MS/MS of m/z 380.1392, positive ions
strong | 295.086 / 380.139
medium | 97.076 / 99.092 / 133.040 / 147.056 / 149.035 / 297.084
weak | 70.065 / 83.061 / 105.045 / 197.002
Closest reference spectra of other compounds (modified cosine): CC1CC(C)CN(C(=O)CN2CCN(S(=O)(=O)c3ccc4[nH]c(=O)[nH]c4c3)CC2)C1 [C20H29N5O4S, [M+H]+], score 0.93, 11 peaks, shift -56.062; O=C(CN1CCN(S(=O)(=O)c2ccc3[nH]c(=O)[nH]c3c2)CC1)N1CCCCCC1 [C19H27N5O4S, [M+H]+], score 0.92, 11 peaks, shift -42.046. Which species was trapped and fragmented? [M+H]+. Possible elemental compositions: C16H21N5O4S (+1.3 ppm), C14H23F5NO3P (-4.3 ppm), C10H24Cl2FN7O3 (+4.6 ppm), C19H15F2N7 (-10.0 ppm); 110 CHNOPSFCl formulas within 10 ppm. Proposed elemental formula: C16H21N5O4S. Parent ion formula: C16H22N5O4S+. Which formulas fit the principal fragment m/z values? 295.086 C12H15N4O3S+, 133.040 C7H5N2O+, 97.076 C5H9N2+. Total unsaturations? 9. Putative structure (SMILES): C(C(=O)NC1CC1)N1CCN(S(=O)(=O)c2ccc3[nH]c(=O)[nH]c3c2)CC1. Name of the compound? N-cyclopropyl-2-{4-[(2-oxo-2,3-dihydro-1H-1,3-benzodiazol-5-yl)sulfonyl]piperazin-1-yl}acetamide. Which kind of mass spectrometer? Bruker timsTOF Pro 2. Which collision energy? stepped 20/40/60 eV. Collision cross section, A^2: 197.7.
